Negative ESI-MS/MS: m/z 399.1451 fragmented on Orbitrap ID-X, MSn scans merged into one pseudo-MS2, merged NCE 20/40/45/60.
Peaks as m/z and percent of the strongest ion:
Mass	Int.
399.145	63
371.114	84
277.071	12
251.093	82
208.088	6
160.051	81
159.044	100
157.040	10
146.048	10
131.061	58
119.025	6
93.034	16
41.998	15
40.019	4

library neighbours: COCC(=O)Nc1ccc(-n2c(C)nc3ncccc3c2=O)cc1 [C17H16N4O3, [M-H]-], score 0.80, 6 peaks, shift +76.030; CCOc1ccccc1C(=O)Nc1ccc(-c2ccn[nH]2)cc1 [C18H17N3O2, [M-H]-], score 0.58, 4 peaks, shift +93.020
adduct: [M-H]-
neutral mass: 400.1535
formula: C23H20N4O3
fragments: 371.114 C21H15N4O3-, 251.093 C14H11N4O-, 159.044 C8H5N3O-
neutral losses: C2H4 (ethylene) to 371.114
smiles: Cc1nc2ncccc2c(=O)n1-c1ccc(NC(=O)c2ccccc2OCC)cc1
